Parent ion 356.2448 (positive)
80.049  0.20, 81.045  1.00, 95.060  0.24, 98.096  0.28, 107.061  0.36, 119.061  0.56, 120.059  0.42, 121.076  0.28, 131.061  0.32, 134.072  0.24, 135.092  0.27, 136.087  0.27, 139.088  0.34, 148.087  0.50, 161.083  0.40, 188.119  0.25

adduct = [M+H]+
formula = C20H29N5O
fragments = 148.087 C8H10N3+, 139.088 C7H11N2O+, 136.087 C7H10N3+, 131.061 C8H7N2+, 121.076 C7H9N2+, 119.061 C7H7N2+, 107.061 C6H7N2+, 81.045 C4H5N2+
smiles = c1cc(CNC2CCOC2c2cnn(CC3CC3)c2)n(C2CCCC2)n1
name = (2R,3S)-N-[(1-cyclopentyl-1H-pyrazol-5-yl)methyl]-2-[1-(cyclopropylmethyl)-1H-pyrazol-4-yl]oxolan-3-amine
instrument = Bruker timsTOF Pro 2
collision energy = 60 eV
ccs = 196.6
